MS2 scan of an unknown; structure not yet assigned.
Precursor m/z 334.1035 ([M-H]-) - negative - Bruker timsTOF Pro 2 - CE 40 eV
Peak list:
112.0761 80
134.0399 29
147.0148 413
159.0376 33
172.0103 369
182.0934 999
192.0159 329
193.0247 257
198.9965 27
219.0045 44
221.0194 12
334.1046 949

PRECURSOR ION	C16H17FN3O2S-
FRAGMENTS	219.0045 C10H4FN2OS-, 193.0247 C9H6FN2S-, 192.0159 C9H5FN2S-, 172.0103 C9H4N2S-, 112.0761 C6H10NO-
FORMULA	C16H18FN3O2S
SMILES	O=C(Nc1ncc(-c2ccccc2F)s1)N1CCC(CO)CC1
